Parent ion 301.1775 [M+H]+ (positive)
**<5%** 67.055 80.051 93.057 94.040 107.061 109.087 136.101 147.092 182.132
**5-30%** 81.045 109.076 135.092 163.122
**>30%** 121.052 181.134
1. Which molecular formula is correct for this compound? C15H20N6O
2. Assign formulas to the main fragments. 181.134 C10H17N2O+; 135.092 C8H11N2+; 121.052 C5H5N4+
3. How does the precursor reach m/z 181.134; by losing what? C5H4N4
4. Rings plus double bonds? 9
5. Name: 5-({[(2R,3S)-2-(1-ethyl-1H-pyrazol-4-yl)oxan-3-yl]methyl}amino)-1H-pyrazole-4-carbonitrile
6. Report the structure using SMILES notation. CCn1cc(C2OCCCC2CNc2[nH]ncc2C#N)cn1
7. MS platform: Bruker timsTOF Pro 2
8. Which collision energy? 20/40/60 eV combined
9. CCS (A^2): 169.0
